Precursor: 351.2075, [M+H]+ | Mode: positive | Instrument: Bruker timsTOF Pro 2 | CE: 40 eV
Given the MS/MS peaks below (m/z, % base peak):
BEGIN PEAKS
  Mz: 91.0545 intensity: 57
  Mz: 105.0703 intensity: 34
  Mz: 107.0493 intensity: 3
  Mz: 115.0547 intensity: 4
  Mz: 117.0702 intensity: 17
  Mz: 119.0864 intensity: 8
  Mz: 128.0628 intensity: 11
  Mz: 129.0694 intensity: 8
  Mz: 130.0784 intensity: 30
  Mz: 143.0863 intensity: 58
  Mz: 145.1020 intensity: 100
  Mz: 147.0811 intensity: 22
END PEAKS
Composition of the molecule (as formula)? C22H26N2O2. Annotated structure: Cc1cccc(CC2CN(C(=O)NC(C)C3COc4ccccc43)C2)c1.
